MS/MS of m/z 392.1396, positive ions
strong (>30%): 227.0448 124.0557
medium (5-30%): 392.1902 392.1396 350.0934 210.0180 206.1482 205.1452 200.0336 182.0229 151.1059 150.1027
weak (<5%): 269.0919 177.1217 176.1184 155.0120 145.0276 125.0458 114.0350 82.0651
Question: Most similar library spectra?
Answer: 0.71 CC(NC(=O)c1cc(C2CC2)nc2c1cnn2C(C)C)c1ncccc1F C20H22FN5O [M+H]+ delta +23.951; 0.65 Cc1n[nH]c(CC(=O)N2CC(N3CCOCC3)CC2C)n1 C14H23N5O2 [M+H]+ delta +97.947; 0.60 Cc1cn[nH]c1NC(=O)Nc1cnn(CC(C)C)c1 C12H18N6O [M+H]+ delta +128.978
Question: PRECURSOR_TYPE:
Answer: [M+H]+
Question: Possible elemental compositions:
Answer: C17H19ClFN7O (-0.1 ppm), C25H17N3O2 (+0.6 ppm), C22H21ClF3N (+2.2 ppm), C15H23F5NO3P (-3.2 ppm); 64 CHNOPSFCl formulas within 5 ppm
Question: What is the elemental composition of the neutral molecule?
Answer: C17H19ClFN7O
Question: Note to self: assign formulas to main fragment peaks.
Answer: 350.0934 C14H14ClFN7O+; 269.0919 C10H14ClN6O+; 227.0448 C7H8ClN6O+; 210.0180 C7H5ClN5O+; 182.0229 C6H5ClN5+; 145.0276 C4H6ClN4+; 124.0557 C7H7FN+
Question: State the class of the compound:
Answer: Diazines / Pyrimidines and pyrimidine derivatives
Question: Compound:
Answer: AZ-23
Question: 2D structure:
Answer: c1(Cl)cnc(NC(C)c2ccc(F)cn2)nc1Nc1cc(OC(C)C)n[nH]1
Question: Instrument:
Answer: Orbitrap ID-X
Question: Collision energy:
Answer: merged NCE 20/30/60
